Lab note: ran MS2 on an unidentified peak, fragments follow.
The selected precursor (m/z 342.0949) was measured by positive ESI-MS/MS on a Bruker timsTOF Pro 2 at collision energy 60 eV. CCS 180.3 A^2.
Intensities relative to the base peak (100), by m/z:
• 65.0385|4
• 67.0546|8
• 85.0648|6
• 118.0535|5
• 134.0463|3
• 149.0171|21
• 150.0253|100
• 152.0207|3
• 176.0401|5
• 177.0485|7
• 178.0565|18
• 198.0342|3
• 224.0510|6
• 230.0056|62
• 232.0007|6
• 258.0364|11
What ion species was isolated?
[M+H]+
Candidate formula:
C14H19N3O3S2
Structure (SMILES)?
CCn1c(SCC2CCCO2)nc2cc(S(N)(=O)=O)ccc21
Assigned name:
1-ethyl-2-{[(oxolan-2-yl)methyl]sulfanyl}-1H-1,3-benzodiazole-5-sulfonamide
